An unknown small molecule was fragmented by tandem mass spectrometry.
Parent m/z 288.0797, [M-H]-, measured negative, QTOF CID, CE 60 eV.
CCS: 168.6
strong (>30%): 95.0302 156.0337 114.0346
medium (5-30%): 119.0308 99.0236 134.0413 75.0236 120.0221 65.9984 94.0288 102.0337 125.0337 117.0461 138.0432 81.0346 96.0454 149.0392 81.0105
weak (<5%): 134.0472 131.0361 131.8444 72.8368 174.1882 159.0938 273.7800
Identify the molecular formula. C14H12FN3O3. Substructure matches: amide, lactam, benzene ring, aryl fluoride. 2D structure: O=C1CCC(C(=O)Nc2cc(-c3ccccc3F)no2)N1.
